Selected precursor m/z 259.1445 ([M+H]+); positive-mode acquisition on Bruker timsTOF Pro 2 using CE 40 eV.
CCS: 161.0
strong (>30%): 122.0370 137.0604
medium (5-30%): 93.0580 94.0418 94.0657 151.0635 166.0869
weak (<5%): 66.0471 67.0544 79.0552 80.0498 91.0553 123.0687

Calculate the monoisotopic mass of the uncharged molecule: 258.1368. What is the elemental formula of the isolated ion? C15H19N2O2+. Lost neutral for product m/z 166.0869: C6H7N. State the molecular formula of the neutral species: C15H18N2O2. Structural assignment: COc1ccc(CN(C)Cc2cccnc2)cc1O.
